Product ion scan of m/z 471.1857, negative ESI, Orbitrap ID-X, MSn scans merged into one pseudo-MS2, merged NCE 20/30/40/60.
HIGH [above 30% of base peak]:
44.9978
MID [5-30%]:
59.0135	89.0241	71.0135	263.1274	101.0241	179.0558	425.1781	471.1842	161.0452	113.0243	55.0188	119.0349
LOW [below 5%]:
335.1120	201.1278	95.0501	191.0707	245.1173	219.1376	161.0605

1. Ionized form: [M+HCOO]-
2. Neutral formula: C21H30O9
3. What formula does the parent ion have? C22H31O11-
4. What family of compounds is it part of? Lipids and lipid-like molecules > Prenol lipids > Terpene lactones
5. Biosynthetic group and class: Terpenoids; Sesquiterpenoids; Guaiane sesquiterpenoids
6. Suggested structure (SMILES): C=C1C(=O)OC2C1CCC(C)(O)C1CC(OC3OC(CO)C(O)C(O)C3O)C(=C)C21
